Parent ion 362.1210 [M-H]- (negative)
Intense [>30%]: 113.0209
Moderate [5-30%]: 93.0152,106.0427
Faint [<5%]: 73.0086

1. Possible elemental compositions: C19H19F2NO4 (+0.2 ppm), C14H29Cl2FNO2P (-3.9 ppm), C17H24F3NS2 (-5.4 ppm), C17H19ClFN5O (+5.7 ppm), C13H22ClN5O5 (-7.4 ppm); 89 CHNOPSFCl formulas within 10 ppm
2. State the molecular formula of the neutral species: C19H19F2NO4
3. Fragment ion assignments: 113.0209 C6H3F2-; 106.0427 C7H6O-; 93.0152 C6H2F-
4. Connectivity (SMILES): COc1ccc(CC(=O)N(CCC(=O)O)Cc2ccc(F)c(F)c2)cc1
5. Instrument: Bruker timsTOF Pro 2
6. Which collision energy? 60 eV
7. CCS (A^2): 189.7
